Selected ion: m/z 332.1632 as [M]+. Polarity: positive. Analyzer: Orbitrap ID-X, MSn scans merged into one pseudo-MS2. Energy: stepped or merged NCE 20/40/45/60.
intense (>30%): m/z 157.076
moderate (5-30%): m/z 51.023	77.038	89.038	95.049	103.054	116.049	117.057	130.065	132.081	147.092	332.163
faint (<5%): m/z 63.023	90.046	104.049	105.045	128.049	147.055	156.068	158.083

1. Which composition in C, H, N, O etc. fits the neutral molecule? C20H20N4O
2. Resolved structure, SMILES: O=C1CCCc2cc(NCc3ccn(-c4ccccc4)n3)ccc2N1
